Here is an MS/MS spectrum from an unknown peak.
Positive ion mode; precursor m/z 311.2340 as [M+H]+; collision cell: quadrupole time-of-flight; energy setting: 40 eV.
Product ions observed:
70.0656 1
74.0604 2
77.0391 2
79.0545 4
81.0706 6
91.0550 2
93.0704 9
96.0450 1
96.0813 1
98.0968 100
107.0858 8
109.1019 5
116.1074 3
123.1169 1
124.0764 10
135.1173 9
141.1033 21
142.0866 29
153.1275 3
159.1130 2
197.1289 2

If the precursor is [M+H]+, then M = 311.2340 - 1.0073 = 310.2267 Da.
Only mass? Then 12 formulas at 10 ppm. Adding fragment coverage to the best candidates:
C10H30N8OS +1.3 ppm, 63%
C17H30N2O3 +3.5 ppm, 100%
C15H27FN6 -4.5 ppm, 68%
C15H27FN6 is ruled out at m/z 142.0866, a fragment that C17H30N2O3 explains as C7H12NO2+.
We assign C17H30N2O3, which fits the MS/MS peaks best (+3.5 ppm; RDBE = 4).
Sub-formulas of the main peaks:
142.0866 C7H12NO2+, loss of C10H19NO
141.1033 C7H13N2O+, loss of C10H18O2
124.0764 C7H10NO+, loss of C10H21NO2
98.0968 C6H12N+, loss of C11H19NO3
93.0704 C7H9+, loss of C10H22N2O3
Annotated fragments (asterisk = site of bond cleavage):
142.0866 *C(=O)N1CCCC(C)(O)C1
141.1033 *NC(=O)N1CCCC(*)(C)C1
124.0764 *C(=O)N1CCCC(*)(C)C1
98.0968 *N1CCCC(*)(C)C1
Annotation: CC1(O)CCCN(C(=O)NC2CCOC3(CCCCC3)C2)C1, C17H30N2O3
